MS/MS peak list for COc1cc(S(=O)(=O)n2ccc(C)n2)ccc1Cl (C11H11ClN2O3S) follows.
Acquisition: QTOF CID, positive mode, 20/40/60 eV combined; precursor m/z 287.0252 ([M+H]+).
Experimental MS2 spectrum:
204.9728:100 125.9875:49 77.0389:48 141.0110:42 111.0003:39 157.0059:30 75.0232:16
